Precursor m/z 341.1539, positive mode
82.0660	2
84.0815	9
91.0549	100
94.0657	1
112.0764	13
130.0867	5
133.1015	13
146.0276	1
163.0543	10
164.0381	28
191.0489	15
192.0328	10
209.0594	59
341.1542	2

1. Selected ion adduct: [M+H]+
2. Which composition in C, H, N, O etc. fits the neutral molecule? C16H24N2O4S
3. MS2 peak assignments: 164.0381 C5H10NO3S+; 133.1015 C10H13+; 91.0549 C7H7+
4. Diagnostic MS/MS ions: 91.0549 = benzyl/tropylium; 84.0815 = tetrahydropyridinium (piperidine type)
5. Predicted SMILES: CCCC(NS(=O)(=O)N1CCC(C(=O)O)CC1)c1ccccc1
6. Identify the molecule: 1-[(1-phenylbutyl)sulfamoyl]piperidine-4-carboxylic acid
7. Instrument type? Bruker timsTOF Pro 2
8. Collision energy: stepped 20/40/60 eV
9. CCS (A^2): 174.2
